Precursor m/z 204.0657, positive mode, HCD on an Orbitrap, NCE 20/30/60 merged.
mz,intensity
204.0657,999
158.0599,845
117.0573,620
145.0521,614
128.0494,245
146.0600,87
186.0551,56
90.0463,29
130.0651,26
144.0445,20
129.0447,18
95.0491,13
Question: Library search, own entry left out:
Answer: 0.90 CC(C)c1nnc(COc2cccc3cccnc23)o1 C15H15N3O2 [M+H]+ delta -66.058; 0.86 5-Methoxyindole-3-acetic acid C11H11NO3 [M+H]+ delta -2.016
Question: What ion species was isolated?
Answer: [M+H]+
Question: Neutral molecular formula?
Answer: C11H9NO3
Question: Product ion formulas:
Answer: 158.0599 C10H8NO+; 146.0600 C9H8NO+; 145.0521 C9H7NO+; 128.0494 C9H6N+; 117.0573 C8H7N+
Question: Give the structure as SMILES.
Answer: O=C(O)COc1cccc2cccnc12
